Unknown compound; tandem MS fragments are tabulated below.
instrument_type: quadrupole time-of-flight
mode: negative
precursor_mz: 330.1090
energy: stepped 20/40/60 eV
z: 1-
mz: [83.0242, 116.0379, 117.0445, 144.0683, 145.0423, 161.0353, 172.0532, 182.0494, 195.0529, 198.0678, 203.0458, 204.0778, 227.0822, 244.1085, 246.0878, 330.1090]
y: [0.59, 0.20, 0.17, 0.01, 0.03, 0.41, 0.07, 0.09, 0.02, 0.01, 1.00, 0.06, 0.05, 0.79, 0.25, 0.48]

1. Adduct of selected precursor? [M-H]-
2. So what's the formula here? C16H17N3O5
3. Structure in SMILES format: Cc1nc(-c2cccc(C(=O)N3CCOC(CC(=O)O)C3)c2)no1
